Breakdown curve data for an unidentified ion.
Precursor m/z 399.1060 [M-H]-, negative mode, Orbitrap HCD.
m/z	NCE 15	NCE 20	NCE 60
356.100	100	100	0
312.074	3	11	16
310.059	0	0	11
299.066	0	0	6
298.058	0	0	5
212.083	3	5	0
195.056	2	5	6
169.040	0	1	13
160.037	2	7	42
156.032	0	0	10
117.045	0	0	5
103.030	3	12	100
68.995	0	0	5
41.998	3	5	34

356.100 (C19H13F3N3O-) dominates at low energy and 103.030 (C6H3N2-) at high energy.
{"formula": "C20H15F3N4O2", "class": "Benzenoids > Benzene and substituted derivatives > Trifluoromethylbenzenes", "smiles": "c1ccc(N2C(=O)NC(c3ccc(C#N)nc3)C(C(C)=O)=C2C)cc1C(F)(F)F"}
